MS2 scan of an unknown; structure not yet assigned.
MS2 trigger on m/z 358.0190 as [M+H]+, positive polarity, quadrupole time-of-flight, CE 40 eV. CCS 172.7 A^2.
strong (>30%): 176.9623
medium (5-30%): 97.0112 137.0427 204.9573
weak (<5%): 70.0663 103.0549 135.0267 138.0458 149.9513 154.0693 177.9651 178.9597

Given [M+H]+, one obtains M = 358.0190 - 1.0073 = 357.0117 Da.
Formula: C14H13Cl2N3O2S, +3.3 ppm, RDBE 9 (one of 133 candidates at 10 ppm).
Fragment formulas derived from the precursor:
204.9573 C6H3Cl2N2O2+, loss of C8H11NS
176.9623 C5H3Cl2N2O+, loss of C9H11NOS
137.0427 C8H9S+, loss of C6H5Cl2N3O2
97.0112 C5H5S+, loss of C9H9Cl2N3O2
The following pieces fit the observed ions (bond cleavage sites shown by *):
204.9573 *C(=O)Cn1ncc(Cl)c(Cl)c1=O
176.9623 *Cn1ncc(Cl)c(Cl)c1=O
137.0427 *CCCC(*)c1cccs1
97.0112 *C(*)c1cccs1
The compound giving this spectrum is 4,5-dichloro-2-{2-oxo-2-[2-(thiophen-2-yl)pyrrolidin-1-yl]ethyl}-2,3-dihydropyridazin-3-one, C14H13Cl2N3O2S, SMILES c1nn(CC(=O)N2CCCC2c2cccs2)c(=O)c(Cl)c1Cl.
